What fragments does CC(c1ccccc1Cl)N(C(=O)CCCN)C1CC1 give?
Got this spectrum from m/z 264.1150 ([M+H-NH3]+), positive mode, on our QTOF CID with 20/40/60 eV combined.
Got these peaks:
<peak_mz>77.039 84.045 103.055 126.092 139.032 264.115</peak_mz>
<i>22 6 37 100 32 8</i>
<annotation>"C6H5+" "C4H6NO+" "C8H7+" "C7H12NO+" "C8H8Cl+" "C15H19ClNO+"</annotation>
Collision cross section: 153.6
